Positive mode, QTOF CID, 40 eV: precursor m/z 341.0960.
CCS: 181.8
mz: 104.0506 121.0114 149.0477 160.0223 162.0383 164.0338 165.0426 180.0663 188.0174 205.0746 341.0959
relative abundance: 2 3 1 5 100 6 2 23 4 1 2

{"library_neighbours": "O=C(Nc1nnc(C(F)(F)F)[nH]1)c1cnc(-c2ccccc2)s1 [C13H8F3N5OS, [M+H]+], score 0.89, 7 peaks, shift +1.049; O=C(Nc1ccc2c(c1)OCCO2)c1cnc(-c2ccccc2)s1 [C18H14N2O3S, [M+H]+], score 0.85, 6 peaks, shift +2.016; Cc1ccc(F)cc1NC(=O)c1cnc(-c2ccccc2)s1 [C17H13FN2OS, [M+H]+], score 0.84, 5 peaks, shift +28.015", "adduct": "[M+H]+", "candidate_formulas": "C13H19F2O6P (0.0 ppm), C18H16N2O3S (+1.6 ppm), C11H19ClFN4O3P (+5.9 ppm); 95 CHNOPSFCl formulas within 10 ppm", "formula": "C18H16N2O3S", "fragments": "188.0174 C10H6NOS+; 180.0663 C9H10NO3+; 164.0338 C8H6NO3+; 162.0383 C9H8NS+; 160.0223 C9H6NS+", "rdbe": "12", "smiles": "c1ccccc1-c1ncc(C(=O)Nc2cc(OC)cc(OC)c2)s1"}
